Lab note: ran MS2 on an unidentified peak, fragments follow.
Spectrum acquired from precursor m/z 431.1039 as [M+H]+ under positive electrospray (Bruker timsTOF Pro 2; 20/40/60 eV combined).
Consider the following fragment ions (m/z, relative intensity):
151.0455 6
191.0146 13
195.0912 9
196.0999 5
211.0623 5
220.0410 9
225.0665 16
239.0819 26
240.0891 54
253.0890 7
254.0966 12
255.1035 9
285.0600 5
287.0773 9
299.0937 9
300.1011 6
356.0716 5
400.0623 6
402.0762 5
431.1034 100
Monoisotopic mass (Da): 430.0963
MS2 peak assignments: 402.0762 C21H15F3NO2S+; 400.0623 C21H13F3NO2S+; 356.0716 C20H13F3NS+; 300.1011 C20H14NO2+; 254.0966 C19H12N+; 239.0819 C14H11N2O2+; 196.0999 C13H12N2+; 195.0912 C13H11N2+
Annotation, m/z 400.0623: C21H13F3NO2S+
List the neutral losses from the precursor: CH5N (methylamine) to 400.0623
Molecular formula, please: C22H17F3N2O2S
What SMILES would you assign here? c12nc3ccccc3c(C(=O)O)c1CN(C)CC2=Cc1ccc(SC(F)(F)F)cc1
